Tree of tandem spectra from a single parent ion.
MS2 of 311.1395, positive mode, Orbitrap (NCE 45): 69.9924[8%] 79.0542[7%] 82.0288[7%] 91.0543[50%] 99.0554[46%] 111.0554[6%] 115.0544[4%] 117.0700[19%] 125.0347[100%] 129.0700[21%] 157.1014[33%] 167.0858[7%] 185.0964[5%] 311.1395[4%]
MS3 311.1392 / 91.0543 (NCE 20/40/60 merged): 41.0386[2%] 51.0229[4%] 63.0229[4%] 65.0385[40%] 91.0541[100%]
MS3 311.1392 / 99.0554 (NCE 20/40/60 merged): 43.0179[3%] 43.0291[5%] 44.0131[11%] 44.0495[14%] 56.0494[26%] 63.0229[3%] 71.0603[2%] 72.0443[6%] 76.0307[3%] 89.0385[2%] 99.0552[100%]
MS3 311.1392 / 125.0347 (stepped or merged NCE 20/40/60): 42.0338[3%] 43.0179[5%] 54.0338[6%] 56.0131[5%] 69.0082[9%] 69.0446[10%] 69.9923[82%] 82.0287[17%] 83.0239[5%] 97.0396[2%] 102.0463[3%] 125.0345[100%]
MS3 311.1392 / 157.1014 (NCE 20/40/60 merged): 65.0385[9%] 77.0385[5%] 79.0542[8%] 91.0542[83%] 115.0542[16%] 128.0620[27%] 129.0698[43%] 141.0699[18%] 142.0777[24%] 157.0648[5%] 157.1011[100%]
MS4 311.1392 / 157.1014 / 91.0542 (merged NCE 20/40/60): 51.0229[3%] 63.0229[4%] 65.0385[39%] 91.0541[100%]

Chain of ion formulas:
C18H19N2O3+, minus C11H12N2O3 gives C7H7+
C18H19N2O3+, minus C14H12O2 gives C4H7N2O+
C18H19N2O3+, minus C13H14O gives C5H5N2O2+
C18H19N2O3+, minus C6H6N2O3 gives C12H13+, minus C5H6 gives C7H7+
{"adduct": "[M+H]+", "formula": "C18H18N2O3", "smiles": "Cc1cc(N2C(=O)C3CCC(c4ccccc4)CC3C2=O)no1"}
